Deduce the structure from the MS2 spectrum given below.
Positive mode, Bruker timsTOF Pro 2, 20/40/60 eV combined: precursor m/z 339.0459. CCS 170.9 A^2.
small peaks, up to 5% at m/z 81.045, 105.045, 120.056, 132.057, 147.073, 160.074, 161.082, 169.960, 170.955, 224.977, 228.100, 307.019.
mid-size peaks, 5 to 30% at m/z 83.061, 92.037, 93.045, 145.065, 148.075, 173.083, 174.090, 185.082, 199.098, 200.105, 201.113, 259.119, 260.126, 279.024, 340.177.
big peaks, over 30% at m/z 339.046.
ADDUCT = [M+H]+
FORMULA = C13H15BrN4O2
GROUPS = ester; methoxy; aryl bromide
SMILES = COC(=O)C1CCc2nnc(-c3cc(Br)c[nH]3)n2CC1
NAME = methyl 3-(4-bromo-1H-pyrrol-2-yl)-5H,6H,7H,8H,9H-[1,2,4]triazolo[4,3-a]azepine-7-carboxylate
